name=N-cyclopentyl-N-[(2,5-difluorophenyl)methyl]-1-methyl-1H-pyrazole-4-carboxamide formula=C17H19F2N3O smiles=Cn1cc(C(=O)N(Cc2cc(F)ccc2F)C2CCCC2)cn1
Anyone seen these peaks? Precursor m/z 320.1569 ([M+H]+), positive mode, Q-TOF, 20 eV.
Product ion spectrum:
(109.041 | 49) = C5H5N2O+
(127.037 | 12) = C7H5F2+
(209.089 | 4)
(252.095 | 100) = C12H12F2N3O+
(320.157 | 81) = C17H20F2N3O+
Collision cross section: 172.8
